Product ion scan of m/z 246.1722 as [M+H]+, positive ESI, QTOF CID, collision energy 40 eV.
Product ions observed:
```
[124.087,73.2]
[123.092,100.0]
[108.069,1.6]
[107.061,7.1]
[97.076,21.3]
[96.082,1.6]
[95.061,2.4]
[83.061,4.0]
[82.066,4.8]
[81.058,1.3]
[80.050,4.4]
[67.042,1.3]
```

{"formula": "C13H19N5", "rdbe": "7", "groups": "aniline nitrogen, pyrazole", "smiles": "Cc1cnc(C)c(NC(C)c2cnn(C)c2C)n1"}
